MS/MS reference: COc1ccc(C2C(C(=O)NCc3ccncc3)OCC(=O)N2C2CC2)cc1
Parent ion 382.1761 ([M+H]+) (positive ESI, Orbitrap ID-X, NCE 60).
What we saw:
above 30% of base peak: 70.065,121.065,135.055,135.080
5-30%: 68.049,92.049,93.057,98.060,105.070,107.060,108.068,120.057,133.065,148.052,149.060,158.073
